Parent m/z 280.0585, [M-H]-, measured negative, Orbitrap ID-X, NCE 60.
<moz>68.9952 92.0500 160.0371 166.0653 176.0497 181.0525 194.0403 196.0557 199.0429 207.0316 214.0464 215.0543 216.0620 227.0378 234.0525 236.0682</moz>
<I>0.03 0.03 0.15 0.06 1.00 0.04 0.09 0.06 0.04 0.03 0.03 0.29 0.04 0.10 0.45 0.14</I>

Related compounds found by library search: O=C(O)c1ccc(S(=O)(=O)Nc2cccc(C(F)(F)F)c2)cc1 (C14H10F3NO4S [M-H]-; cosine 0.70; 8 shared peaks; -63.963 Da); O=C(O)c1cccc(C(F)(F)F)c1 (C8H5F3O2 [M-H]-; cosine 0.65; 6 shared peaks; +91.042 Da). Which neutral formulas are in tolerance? C12H7N7O2 (-1.2 ppm), C14H10F3NO2 (-2.1 ppm), C10H16ClNO6 (-3.0 ppm), C9H13F2N3O3S (+4.3 ppm); 18 CHNOPSFCl formulas within 5 ppm. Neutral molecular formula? C14H10F3NO2. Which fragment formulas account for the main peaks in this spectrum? 236.0682 C13H9F3N-; 234.0525 C13H7F3N-; 215.0543 C13H7F2N-; 196.0557 C13H7FN-; 194.0403 C13H5FN-; 176.0497 C13H6N-; 166.0653 C12H8N-; 160.0371 C7H5F3N-. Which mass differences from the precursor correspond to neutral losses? CO2 (carbon dioxide) to 236.0682, CH2O2 (formic acid (or H2O + CO)) to 234.0525. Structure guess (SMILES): N(c1cccc(C(F)(F)F)c1)c1ccccc1C(=O)O. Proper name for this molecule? flufenamic acid.
